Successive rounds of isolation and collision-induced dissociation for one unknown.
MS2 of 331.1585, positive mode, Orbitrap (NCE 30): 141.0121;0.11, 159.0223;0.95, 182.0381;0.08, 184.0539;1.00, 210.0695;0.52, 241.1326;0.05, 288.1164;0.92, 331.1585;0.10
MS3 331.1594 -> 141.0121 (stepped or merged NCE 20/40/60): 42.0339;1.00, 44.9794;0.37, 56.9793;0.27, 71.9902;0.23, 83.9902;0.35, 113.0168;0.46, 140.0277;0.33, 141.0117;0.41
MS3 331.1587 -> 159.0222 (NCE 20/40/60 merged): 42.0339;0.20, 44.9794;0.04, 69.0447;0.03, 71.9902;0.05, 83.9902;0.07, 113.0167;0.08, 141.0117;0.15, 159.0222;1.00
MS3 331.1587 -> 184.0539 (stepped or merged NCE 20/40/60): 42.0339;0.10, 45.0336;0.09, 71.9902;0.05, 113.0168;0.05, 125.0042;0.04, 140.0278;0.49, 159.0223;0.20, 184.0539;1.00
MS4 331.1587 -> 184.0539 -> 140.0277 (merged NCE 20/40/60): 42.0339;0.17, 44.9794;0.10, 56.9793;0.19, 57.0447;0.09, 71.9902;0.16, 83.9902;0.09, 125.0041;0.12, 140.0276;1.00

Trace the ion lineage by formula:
C17H23N4OS+ -(C12H18N2)-> C5H5N2OS+
C17H23N4OS+ -(C10H13N)-> C7H10N3OS+ -(C2H4O)-> C5H6N3S+
Name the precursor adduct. [M+H]+. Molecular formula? C17H22N4OS. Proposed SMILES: CNc1nc(C(=O)N2CCN(c3cccc(C)c3C)CC2)cs1.
